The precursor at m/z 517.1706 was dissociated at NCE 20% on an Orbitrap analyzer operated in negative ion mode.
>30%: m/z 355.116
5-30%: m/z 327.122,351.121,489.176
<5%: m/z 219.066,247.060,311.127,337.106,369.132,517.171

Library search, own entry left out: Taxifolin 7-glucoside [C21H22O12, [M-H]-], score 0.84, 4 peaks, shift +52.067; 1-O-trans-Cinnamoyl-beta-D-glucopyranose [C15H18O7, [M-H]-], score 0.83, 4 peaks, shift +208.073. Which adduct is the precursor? [M-H]-. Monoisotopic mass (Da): 518.1788. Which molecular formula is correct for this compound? C26H30O11. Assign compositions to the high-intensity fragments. 489.176 C25H29O10-; 355.116 C20H19O6-; 351.121 C21H19O5-; 327.122 C19H19O5-. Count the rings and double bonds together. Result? 12.
